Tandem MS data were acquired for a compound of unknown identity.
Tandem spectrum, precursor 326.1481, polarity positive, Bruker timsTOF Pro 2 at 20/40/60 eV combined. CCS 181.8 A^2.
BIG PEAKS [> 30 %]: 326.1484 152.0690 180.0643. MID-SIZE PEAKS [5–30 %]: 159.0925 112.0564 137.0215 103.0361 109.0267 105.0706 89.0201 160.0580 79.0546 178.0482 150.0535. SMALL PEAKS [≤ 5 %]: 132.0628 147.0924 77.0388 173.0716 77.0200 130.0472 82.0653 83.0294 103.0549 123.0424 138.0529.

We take [M+H]+, so the intact neutral weighs 326.1481 - 1.0073 = 325.1408 Da.
36 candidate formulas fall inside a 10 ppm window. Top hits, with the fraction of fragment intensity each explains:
C11H16FN9O2 -0.8 ppm, 96%
C13H19F4N3O2 -1.6 ppm, 89%
C16H18F3N3O +1.9 ppm, 100%
C14H23F3NO2P -3.2 ppm, 90%
Of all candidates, C16H18F3N3O explains the product ions best (+1.9 ppm, RDBE 8).
So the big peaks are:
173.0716 C10H9N2O+, loss of C6H10F3N
152.0690 C6H9F3N+, loss of C10H10N2O
150.0535 C6H7F3N+, loss of C10H12N2O
132.0628 C6H8F2N+, loss of C10H11FN2O
109.0267 C4H4F3+, loss of C12H15N3O
103.0361 C5H5F2+, loss of C11H14FN3O
89.0201 C4H3F2+, loss of C12H16FN3O
79.0546 C6H7+, loss of C10H12F3N3O
77.0388 C6H5+, loss of C10H14F3N3O; phenyl
Which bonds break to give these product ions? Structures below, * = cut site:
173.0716 *c1nc(-c2ccc(CC)cc2)no1
152.0690 *C1CN(C)CC1C(F)(F)F
150.0535 *C1CN(C)CC1C(F)(F)F
79.0546 *c1ccc(*)cc1
Annotation: CCc1ccc(-c2noc(C3CN(C)CC3C(F)(F)F)n2)cc1, C16H18F3N3O
